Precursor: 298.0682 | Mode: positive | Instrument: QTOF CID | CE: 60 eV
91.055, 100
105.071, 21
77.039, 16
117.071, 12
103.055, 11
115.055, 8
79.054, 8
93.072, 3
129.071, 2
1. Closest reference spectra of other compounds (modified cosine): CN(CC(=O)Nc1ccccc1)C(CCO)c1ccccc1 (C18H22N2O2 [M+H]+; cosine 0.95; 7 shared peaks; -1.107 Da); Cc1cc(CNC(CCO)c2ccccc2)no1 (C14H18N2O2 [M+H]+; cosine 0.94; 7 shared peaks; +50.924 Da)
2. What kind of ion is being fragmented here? [M+H]+
3. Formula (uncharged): C12H15N3O2S2
4. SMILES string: CC(C)Cc1ccc(S(=O)(=O)Nc2nncs2)cc1
